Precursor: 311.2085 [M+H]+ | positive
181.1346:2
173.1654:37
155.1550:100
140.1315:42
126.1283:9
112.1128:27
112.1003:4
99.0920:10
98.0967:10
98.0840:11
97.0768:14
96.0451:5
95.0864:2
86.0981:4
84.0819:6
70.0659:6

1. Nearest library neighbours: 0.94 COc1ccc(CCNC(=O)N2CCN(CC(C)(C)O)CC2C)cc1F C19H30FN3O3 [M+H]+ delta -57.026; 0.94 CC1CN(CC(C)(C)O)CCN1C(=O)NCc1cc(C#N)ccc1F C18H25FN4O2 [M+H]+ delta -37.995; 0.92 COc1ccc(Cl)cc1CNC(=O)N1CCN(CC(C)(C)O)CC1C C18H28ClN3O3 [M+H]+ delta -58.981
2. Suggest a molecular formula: C15H26N4O3
3. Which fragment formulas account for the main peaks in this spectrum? 173.1654 C9H21N2O+; 155.1550 C9H19N2+; 140.1315 C8H16N2+
4. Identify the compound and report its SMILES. Cc1cc(CNC(=O)N2CCN(CC(C)(C)O)CC2C)on1
5. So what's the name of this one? 4-(2-hydroxy-2-methylpropyl)-2-methyl-N-[(3-methyl-1,2-oxazol-5-yl)methyl]piperazine-1-carboxamide
6. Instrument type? Bruker timsTOF Pro 2
7. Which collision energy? 40 eV
8. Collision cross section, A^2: 168.8
